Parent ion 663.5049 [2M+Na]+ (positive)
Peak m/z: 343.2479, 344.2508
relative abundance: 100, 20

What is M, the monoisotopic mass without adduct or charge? 320.2576. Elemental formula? C18H32N4O. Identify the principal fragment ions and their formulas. 343.2479 C18H32N4NaO+. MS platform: Bruker timsTOF Pro 2. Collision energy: stepped 20/40/60 eV. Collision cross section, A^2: 256.1.
